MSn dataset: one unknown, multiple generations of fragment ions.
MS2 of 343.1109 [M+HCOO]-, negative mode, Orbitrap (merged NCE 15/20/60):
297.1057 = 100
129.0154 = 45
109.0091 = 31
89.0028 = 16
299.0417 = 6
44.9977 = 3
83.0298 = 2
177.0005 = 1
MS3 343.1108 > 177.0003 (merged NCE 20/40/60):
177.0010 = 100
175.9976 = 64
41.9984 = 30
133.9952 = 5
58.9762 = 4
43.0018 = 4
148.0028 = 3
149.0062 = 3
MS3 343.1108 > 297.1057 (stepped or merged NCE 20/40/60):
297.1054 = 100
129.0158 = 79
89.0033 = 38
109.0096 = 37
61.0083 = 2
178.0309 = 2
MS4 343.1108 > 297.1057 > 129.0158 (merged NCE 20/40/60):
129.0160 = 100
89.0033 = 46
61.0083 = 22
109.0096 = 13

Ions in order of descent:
C15H17F2N2O5- -(CH2O2)-> C14H15F2N2O3- -(C8H12N2O2)-> C6H3F2O-
1. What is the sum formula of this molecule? C14H16F2N2O3
2. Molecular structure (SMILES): CC(CN1CCCC1=O)NC(=O)c1c(F)ccc(O)c1F
3. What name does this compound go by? 2,6-difluoro-3-hydroxy-N-[1-(2-oxopyrrolidin-1-yl)propan-2-yl]benzamide
